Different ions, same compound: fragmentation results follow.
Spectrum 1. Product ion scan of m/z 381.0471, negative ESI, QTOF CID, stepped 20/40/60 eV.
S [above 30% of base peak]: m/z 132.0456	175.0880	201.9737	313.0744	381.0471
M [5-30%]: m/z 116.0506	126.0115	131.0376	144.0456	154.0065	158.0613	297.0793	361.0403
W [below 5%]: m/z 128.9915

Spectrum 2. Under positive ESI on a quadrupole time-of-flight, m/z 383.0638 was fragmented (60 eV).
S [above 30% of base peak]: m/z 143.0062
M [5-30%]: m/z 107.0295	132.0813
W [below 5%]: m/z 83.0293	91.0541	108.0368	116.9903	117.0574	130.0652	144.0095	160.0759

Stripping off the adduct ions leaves 382.0544 from 381.0471 as [M-H]-; 382.0565 from 383.0638 as [M+H]+.
- Elemental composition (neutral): C17H16ClFN2O3S
- Key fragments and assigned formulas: from the [M-H]- precursor, 361.0403 C17H14ClN2O3S-; 201.9737 C7H5ClNO2S-; 175.0880 C10H11N2O-; 144.0456 C9H6NO-; 132.0456 C8H6NO-
- Candidate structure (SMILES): O=C1Cc2ccccc2N1CCNS(=O)(=O)Cc1cc(Cl)ccc1F
